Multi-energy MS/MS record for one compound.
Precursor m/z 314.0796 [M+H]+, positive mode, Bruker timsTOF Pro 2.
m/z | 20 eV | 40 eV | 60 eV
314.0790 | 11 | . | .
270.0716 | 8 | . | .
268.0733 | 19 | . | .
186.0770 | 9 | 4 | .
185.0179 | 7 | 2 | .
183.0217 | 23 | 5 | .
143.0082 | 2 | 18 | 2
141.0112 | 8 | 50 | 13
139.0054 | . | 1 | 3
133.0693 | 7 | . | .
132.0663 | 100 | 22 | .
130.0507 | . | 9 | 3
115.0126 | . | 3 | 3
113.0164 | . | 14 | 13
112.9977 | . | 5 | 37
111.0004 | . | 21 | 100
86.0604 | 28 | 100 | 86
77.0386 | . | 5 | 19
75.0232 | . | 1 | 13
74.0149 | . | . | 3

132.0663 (C5H10NO3+) is most intense at low collision energy but is overtaken by 111.0004 (C6H4Cl+) at high collision energy.
1. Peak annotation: 268.0733 C13H15ClNO3+; 183.0217 C9H8ClO2+; 141.0112 C7H6ClO+; 132.0663 C5H10NO3+; 113.0164 C6H6Cl+; 111.0004 C6H4Cl+; 86.0604 C4H8NO+; 77.0386 C6H5+
2. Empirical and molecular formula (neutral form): C14H16ClNO5
3. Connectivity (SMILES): O=C(O)C1COCCN1C(=O)CCOc1cccc(Cl)c1
